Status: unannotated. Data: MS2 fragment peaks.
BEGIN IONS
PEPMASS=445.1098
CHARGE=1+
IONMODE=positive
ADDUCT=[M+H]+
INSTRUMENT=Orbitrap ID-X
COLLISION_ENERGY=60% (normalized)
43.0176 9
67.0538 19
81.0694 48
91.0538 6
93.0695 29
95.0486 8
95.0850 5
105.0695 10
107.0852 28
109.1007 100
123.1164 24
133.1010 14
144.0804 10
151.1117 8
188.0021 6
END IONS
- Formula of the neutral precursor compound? C20H26Cl2N2O3S
- Structure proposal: CC1(C)C2CCC1(CS(=O)(=O)N1CCN(c3cc(Cl)ccc3Cl)CC1)C(=O)C2
